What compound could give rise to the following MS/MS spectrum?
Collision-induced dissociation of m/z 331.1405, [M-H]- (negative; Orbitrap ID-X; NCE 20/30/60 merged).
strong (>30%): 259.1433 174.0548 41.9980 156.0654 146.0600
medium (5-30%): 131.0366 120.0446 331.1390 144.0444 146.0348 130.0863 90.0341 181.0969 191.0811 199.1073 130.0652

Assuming [M-H]-, what neutral mass results? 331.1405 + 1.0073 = 332.1478 Da.
A 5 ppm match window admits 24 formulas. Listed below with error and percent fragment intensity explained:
C10H21N8O3P +1.1 ppm, 77%
C16H20N4O4 -2.0 ppm, 100%
C8H22ClFN8O3 -2.9 ppm, 72%
C15H23F2N2O2P +3.8 ppm, 84%
The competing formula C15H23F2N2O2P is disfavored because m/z 146.0348, explained by C16H20N4O4 as C7H4N3O-, is not a subformula ion of it.
With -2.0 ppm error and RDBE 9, C16H20N4O4 fits the fragments better than the alternatives.
Which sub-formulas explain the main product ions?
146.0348 C7H4N3O-, loss of C9H15NO3
130.0863 C6H12NO2-, loss of C10H7N3O2
120.0446 C7H6NO-, loss of C9H13N3O3
41.9980 CNO-, loss of C15H19N3O3; cyanate
Identity: EiM07-17605, C16H20N4O4, structure n1(C(C)C(=O)NC(C(=O)O)C(C)CC)nnc2ccccc2c1=O.
